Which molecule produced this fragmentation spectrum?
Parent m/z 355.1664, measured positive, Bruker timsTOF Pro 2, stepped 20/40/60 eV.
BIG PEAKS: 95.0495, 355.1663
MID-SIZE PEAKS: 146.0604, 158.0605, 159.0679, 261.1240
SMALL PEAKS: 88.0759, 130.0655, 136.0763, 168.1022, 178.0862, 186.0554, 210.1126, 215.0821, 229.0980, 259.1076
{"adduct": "[M+H]+", "formula": "C20H22N2O4", "groups": "amide; methoxy; benzene ring; pyridine; furan", "smiles": "COCCN(Cc1ccc(C)o1)C(=O)Cn1ccc(=O)c2ccccc21", "name": "N-(2-methoxyethyl)-N-[(5-methylfuran-2-yl)methyl]-2-(4-oxo-1,4-dihydroquinolin-1-yl)acetamide"}
